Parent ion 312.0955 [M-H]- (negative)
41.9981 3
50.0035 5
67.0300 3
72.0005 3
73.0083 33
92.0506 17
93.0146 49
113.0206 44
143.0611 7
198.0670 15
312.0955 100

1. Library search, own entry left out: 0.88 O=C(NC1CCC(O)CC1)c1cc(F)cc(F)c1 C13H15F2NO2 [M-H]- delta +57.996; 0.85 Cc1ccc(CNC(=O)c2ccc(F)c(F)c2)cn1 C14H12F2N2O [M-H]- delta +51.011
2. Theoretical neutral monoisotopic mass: 313.1027
3. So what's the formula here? C17H13F2N3O
4. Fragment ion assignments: 198.0670 C11H8N3O-, 143.0611 C9H7N2-, 113.0206 C6H3F2-, 93.0146 C6H2F-, 73.0083 C6H-
5. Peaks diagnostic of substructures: 41.9981 = cyanate
6. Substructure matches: amide; benzene ring; imidazole; aryl fluoride
7. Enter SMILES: c1cc(F)c(F)cc1C(=O)NCc1ccc(-n2ccnc2)cc1
8. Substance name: 3,4-DIFLUORO-N-{[4-(1H-IMIDAZOL-1-YL)PHENYL]METHYL}BENZAMIDE
9. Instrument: Orbitrap ID-X, MSn scans merged into one pseudo-MS2
10. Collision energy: stepped or merged NCE 20/40/45/60
